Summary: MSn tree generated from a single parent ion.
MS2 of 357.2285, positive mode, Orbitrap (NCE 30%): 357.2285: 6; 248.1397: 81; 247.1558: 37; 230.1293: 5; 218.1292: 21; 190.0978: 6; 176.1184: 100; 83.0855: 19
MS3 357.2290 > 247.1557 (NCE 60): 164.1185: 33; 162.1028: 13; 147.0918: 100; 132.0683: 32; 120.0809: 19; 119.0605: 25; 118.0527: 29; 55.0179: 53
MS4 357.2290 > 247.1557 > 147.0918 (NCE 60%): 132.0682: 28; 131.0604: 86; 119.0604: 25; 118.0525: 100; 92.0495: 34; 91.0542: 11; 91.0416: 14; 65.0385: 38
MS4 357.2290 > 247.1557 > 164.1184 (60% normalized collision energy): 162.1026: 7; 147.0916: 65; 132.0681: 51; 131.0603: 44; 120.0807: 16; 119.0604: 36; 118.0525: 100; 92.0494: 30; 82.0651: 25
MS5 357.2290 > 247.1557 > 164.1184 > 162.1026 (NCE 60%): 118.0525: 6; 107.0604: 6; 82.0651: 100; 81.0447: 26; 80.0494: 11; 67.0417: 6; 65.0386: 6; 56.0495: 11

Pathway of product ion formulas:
C20H29N4O2+ -(C7H10O)-> C13H19N4O+ -(C4H8N2O)-> C9H11N2+
C20H29N4O2+ -(C7H10O)-> C13H19N4O+ -(C4H5NO)-> C9H14N3+ -(H2)-> C9H12N3+
{"adduct": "[M+H]+", "formula": "C20H28N4O2", "smiles": "O=C(C1CN(C(=O)C2CCCCC2)C1)N1CCC(c2ccncn2)CC1"}
